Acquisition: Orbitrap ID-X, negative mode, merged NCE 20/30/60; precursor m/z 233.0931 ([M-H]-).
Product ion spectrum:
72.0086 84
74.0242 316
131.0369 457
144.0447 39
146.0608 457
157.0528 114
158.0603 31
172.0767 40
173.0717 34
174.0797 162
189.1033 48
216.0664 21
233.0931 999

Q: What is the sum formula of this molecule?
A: C12H14N2O3
Q: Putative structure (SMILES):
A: COc1ccc2[nH]cc(CC(N)C(=O)O)c2c1
Q: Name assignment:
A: 5-Methoxy-dl-tryptophan
Q: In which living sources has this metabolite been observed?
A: Solanum lycopersicum
